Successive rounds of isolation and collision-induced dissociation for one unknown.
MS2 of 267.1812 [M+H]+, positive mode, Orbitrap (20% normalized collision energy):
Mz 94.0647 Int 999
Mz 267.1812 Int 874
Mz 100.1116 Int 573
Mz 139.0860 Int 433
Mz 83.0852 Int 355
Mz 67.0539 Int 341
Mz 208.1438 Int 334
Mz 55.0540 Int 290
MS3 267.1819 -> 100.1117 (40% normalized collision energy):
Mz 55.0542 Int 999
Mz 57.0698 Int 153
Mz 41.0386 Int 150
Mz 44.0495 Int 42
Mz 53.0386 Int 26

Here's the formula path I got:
C13H23N4O2+ -(C7H9N3O2)-> C6H14N+
Q: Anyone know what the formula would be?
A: C13H22N4O2
Q: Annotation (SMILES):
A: CC(C)CC(O)CNC(=O)Cn1cc(C2CC2)nn1
